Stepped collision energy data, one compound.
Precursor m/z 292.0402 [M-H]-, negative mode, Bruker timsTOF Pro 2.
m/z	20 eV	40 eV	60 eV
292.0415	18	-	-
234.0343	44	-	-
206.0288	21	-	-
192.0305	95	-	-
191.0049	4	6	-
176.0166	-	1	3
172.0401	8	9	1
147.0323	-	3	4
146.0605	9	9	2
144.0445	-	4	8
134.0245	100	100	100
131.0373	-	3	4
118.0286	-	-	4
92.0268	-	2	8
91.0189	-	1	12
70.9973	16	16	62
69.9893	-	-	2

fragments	234.0343 C10H8N3O2S-, 192.0305 C9H6NO4-, 134.0245 C7H4NO2-, 91.0189 C6H3O-
formula	C12H11N3O4S
name	2-[3-(4-methyl-1,2,3-thiadiazole-5-amido)phenoxy]acetic acid
smiles	C(=O)(Nc1cccc(OCC(=O)O)c1)c1snnc1C
